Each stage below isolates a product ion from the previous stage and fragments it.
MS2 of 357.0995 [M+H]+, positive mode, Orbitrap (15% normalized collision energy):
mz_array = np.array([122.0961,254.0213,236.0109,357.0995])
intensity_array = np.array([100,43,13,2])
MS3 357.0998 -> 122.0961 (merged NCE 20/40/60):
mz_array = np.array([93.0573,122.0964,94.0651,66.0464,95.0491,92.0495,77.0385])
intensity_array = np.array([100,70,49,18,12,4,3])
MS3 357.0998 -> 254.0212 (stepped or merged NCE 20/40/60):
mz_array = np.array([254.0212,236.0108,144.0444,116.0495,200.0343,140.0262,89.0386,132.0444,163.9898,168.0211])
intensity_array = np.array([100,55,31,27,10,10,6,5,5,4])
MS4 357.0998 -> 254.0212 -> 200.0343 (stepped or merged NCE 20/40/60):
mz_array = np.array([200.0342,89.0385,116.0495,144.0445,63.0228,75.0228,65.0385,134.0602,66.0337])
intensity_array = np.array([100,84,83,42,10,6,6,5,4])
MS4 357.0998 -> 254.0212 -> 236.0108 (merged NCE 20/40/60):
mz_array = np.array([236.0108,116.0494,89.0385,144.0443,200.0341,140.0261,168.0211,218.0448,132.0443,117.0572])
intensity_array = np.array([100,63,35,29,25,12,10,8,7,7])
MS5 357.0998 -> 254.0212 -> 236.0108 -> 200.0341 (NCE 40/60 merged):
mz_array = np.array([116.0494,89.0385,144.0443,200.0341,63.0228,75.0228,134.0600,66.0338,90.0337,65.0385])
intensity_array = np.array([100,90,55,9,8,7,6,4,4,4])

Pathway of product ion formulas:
C19H18ClN2O3+ -(C11H6ClNO3)-> C8H12N+
FORMULA	C19H17ClN2O3
SMILES	CCN(C(=O)c1c(O)c2c(Cl)cccc2n(C)c1=O)c1ccccc1
NAME	Laquinimod
